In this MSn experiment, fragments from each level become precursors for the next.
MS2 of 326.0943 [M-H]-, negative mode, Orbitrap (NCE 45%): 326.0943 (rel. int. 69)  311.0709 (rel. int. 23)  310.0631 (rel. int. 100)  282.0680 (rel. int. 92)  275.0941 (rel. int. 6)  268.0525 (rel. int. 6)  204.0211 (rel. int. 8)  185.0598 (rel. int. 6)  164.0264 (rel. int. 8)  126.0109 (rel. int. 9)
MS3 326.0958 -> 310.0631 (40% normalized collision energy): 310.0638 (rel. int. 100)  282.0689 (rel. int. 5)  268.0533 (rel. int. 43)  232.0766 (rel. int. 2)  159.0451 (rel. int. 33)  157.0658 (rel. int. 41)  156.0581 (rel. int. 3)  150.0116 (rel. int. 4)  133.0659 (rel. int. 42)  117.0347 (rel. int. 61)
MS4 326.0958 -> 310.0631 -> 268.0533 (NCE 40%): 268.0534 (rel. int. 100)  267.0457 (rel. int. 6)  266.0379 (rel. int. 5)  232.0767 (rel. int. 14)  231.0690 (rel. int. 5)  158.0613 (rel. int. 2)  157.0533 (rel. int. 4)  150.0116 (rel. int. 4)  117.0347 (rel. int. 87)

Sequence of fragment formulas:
C19H17ClNO2- -(CH4)-> C18H13ClNO2- -(C2H2O)-> C16H11ClNO-
1. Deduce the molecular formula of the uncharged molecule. C19H18ClNO2
2. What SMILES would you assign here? COc1ccc(C2CC(=O)C=C(Nc3ccc(Cl)cc3)C2)cc1
3. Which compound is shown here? 3-(4-chloroanilino)-5-(4-methoxyphenyl)-2-cyclohexen-1-one
